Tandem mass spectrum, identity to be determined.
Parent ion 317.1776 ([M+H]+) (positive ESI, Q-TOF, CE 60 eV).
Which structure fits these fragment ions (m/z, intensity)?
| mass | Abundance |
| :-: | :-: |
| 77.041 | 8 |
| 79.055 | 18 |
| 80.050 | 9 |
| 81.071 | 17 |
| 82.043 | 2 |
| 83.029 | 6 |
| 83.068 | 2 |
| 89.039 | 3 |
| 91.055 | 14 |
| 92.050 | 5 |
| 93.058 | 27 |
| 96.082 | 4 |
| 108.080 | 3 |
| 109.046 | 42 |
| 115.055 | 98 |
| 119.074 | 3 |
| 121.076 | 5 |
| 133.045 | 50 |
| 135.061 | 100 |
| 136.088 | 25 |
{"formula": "C17H21FN4O", "smiles": "Fc1cccc2c1CCC2n1cc(CC2(O)CCNCC2)nn1", "name": "4-({1-[(1S)-4-fluoro-2,3-dihydro-1H-inden-1-yl]-1H-1,2,3-triazol-4-yl}methyl)piperidin-4-ol"}
